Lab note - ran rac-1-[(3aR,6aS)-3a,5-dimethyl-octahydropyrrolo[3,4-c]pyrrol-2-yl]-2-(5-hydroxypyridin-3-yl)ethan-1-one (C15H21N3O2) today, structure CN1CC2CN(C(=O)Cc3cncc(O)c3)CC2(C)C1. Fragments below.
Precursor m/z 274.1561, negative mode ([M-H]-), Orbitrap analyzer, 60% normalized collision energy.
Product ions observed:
[
93.021;4 = C5H3NO-
94.029;9 = C5H4NO-
96.045;12 = C5H6NO-
107.037;100 = C6H5NO-
108.045;36 = C6H6NO-
110.024;2
122.024;45
134.024;73 = C7H4NO2-
135.056;3 = C7H7N2O-
159.056;4 = C9H7N2O-
217.097;24 = C12H13N2O2-
232.144;4 = C13H18N3O-
258.124;6 = C14H16N3O2-
272.140;3
274.155;32 = C15H20N3O2-
]
